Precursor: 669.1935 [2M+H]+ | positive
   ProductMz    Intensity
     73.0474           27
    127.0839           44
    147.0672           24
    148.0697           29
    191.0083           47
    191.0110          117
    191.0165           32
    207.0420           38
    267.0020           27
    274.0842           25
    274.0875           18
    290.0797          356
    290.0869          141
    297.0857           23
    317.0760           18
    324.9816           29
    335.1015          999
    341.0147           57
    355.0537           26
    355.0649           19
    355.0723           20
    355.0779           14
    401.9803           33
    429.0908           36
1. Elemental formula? C14H14F4N2O3
2. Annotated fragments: 335.1015 C14H15F4N2O3+, 290.0797 C13H12F4NO2+
3. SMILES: NC(=O)C1(O)CCCN(C(=O)c2cc(F)cc(C(F)(F)F)c2)C1
4. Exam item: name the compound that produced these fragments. 1-[3-fluoro-5-(trifluoromethyl)benzoyl]-3-hydroxypiperidine-3-carboxamide
5. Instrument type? Bruker timsTOF Pro 2
6. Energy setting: 20/40/60 eV combined
